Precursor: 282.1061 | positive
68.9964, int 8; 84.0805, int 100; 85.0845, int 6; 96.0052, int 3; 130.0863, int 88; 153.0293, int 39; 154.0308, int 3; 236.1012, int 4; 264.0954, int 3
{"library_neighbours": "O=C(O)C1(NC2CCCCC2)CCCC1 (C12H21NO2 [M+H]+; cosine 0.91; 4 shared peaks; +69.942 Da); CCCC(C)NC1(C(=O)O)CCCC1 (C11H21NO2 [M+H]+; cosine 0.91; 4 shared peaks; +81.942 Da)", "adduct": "[M+H]+", "formula": "C12H15N3O5", "fragments": "236.1012 C11H14N3O3+; 153.0293 C6H5N2O3+; 130.0863 C6H12NO2+; 84.0805 C5H10N+; 68.9964 C3HO2+", "smiles": "CC(C(=O)O)N(C(=O)c1c[nH]c(=O)n(C)c1=O)C1CC1", "instrument": "Bruker timsTOF Pro 2", "collision_energy": "stepped 20/40/60 eV", "ccs": "159.4"}
